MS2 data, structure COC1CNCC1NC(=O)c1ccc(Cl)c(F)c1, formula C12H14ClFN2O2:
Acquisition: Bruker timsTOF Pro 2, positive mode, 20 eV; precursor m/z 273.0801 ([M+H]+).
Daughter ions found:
68.049 : 46 | 100.076 : 8 | 156.985 : 12 |
174.012 : 10 | 241.054 : 42 | 273.080 : 100
CCS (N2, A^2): 162.6
